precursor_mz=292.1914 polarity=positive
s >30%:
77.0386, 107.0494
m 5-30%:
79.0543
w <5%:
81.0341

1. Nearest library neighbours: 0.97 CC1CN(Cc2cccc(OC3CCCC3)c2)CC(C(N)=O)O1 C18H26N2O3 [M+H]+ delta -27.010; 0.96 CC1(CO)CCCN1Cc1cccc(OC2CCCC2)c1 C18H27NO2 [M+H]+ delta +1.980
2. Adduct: [M+H]+
3. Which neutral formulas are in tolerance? C17H25NO3 (+2.3 ppm), C11H26N5O2P (+5.9 ppm), C14H29NO3S (-9.2 ppm); 9 CHNOPSFCl formulas within 10 ppm
4. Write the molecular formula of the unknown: C17H25NO3
5. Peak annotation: 107.0494 C7H7O+, 79.0543 C6H7+, 77.0386 C6H5+
6. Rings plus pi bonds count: 6
7. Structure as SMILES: OCC1CC(O)CN1Cc1cccc(OC2CCCC2)c1
8. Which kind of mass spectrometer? Bruker timsTOF Pro 2
9. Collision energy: 60 eV
10. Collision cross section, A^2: 176.3
